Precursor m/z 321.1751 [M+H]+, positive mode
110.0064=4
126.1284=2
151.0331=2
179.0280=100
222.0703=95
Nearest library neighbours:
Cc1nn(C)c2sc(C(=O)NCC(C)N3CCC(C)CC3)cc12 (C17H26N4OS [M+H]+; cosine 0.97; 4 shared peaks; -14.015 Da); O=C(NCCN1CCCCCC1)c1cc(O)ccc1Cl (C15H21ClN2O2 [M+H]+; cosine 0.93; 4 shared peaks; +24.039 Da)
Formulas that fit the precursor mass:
C16H24N4OS (+2.3 ppm), C15H28O5S (+6.5 ppm), C9H21FN10S (+7.1 ppm), C13H28N4OS2 (-8.2 ppm); 27 CHNOPSFCl formulas within 10 ppm
Neutral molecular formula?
C16H24N4OS
Detected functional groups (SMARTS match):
amide; tertiary amine; piperidine; thiophene; pyrazole
Give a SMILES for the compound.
Cc1nn(C)c2sc(C(=O)NCCN3CCCCC3C)cc12
Identified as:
1,3-dimethyl-N-[2-(2-methylpiperidin-1-yl)ethyl]-1H-thieno[2,3-c]pyrazole-5-carboxamide
Instrument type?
Bruker timsTOF Pro 2
Which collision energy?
40 eV
CCS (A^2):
180.9
